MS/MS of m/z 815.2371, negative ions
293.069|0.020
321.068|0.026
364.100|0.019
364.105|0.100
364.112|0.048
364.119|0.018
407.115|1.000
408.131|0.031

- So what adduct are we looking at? [2M-H]-
- Formula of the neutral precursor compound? C16H20N6O5S
- Which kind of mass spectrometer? Bruker timsTOF Pro 2
- Which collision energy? 60 eV
- CCS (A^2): 260.0
